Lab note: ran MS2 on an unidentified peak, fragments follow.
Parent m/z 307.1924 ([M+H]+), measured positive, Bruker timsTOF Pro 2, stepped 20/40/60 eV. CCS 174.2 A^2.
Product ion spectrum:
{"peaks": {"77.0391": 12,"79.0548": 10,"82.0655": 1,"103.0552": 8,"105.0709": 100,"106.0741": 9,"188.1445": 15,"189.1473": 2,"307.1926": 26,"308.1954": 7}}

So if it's [M+H]+, the molecule itself is 307.1924 - 1.0073 = 306.1851 Da.
Taking C19H22N4 from the 18 candidates at 10 ppm (+2.2 ppm error, RDBE 11).
Assigned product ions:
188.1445 C13H18N+, loss of C6H5N3
105.0709 C8H9+, loss of C11H14N4
103.0552 C8H7+, loss of C11H16N4
79.0548 C6H7+, loss of C13H16N4
77.0391 C6H5+, loss of C13H18N4; phenyl
Hence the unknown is Cc1ccccc1CN1CCC(Nc2ccc(C#N)cn2)CC1, corresponding to C19H22N4.
